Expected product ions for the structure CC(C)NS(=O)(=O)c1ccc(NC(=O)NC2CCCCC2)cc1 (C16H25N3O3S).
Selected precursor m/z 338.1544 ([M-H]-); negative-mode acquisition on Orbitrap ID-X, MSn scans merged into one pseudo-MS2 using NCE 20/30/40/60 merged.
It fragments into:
strong (>30%): 64.9702 91.0427 92.0505 107.0377 121.0203 213.0703
medium (5-30%): 63.9623 79.9574 105.9968 136.0072 155.0045 338.1559
weak (<5%): 103.0098
